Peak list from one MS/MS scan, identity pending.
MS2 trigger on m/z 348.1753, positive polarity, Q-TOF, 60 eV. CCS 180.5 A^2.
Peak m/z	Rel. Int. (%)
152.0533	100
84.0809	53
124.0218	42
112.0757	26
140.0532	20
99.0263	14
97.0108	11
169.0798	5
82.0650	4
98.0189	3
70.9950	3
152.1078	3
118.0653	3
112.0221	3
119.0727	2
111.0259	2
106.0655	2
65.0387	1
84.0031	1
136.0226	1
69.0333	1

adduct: [M+H]+
formula: C18H25N3O2S
groups: amide, piperidine, thiazole
smiles: N(CCc1nc(C2CC2)cs1)C(=O)C1CCCN(C(=O)C2CC2)C1
